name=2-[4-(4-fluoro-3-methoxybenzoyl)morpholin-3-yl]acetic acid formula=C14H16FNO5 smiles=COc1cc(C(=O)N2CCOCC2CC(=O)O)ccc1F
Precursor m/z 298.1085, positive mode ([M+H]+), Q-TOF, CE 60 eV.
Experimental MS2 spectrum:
* 95.0295, 999
* 110.0167, 560
* 125.0402, 519
* 77.0394, 501
* 153.0372, 301
* 75.0237, 227
* 97.0453, 166
* 74.0160, 96
* 82.0221, 63
* 81.0141, 38
* 86.0610, 32
* 92.0259, 25
